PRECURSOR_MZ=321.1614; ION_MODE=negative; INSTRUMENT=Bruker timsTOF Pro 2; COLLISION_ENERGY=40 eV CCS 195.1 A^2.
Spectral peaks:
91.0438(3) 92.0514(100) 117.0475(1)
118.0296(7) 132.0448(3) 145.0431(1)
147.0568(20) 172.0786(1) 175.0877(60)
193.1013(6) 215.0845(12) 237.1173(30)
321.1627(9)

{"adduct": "[M-H]-", "formula": "C20H22N2O2", "smiles": "Cc1ccc(CCC(=O)Nc2ccc(C(=O)NC3CC3)cc2)cc1", "name": "N-cyclopropyl-4-[3-(4-methylphenyl)propanamido]benzamide"}
